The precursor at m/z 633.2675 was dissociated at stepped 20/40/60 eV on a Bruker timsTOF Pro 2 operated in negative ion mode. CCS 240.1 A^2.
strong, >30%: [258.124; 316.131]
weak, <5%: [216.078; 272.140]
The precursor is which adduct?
[2M-H]-
Monoisotopic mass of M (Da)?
317.1376
Which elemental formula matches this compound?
C16H19N3O4
Write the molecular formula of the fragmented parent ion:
C32H37N6O8-
What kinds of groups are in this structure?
carboxylic acid, amide, benzene ring, pyrazole
Give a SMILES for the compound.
Cc1cc(NC(=O)c2cccc(OCC(=O)O)c2)nn1C(C)C
